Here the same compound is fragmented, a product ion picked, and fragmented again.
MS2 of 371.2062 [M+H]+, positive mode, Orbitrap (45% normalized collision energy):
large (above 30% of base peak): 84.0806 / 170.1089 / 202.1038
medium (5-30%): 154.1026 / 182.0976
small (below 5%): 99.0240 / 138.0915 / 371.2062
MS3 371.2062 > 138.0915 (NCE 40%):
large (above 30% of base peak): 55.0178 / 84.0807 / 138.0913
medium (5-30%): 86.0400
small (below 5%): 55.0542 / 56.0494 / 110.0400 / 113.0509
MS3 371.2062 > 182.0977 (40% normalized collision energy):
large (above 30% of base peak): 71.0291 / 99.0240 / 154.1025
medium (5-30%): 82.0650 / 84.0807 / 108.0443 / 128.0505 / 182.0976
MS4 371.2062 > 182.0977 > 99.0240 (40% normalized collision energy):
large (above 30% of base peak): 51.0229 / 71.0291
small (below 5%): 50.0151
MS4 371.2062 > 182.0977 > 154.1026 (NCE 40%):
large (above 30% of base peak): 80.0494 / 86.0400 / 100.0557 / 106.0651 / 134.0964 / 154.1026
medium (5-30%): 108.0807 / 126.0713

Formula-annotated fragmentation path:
C18H26F3N4O+ -(C10H14F3N3)-> C8H12NO+
C18H26F3N4O+ -(C8H13F2N3)-> C10H13FNO+ -(C5H9N)-> C5H4FO+
C18H26F3N4O+ -(C8H13F2N3)-> C10H13FNO+ -(CO)-> C9H13FN+
Which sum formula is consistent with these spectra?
C18H25F3N4O
Structure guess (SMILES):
c1nc(C(C)C)c(F)c(N(C)C2CCCN(C(=O)C3CC(F)(F)C3)C2)n1
